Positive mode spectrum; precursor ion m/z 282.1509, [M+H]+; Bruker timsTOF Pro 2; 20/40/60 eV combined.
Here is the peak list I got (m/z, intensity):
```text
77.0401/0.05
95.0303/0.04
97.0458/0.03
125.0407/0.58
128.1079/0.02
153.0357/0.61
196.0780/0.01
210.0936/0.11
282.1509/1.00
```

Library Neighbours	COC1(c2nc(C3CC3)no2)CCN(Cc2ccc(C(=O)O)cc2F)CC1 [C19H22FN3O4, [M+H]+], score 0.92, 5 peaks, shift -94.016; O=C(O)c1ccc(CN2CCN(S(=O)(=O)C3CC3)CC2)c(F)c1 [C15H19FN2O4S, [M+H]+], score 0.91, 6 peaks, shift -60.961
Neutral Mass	281.1427
Formula	C15H20FNO3
Fragments	210.0936 C11H13FNO2+, 153.0357 C8H6FO2+, 125.0407 C7H6FO+
Smiles	CCN(Cc1ccc(C(=O)O)cc1F)CC1CCOC1
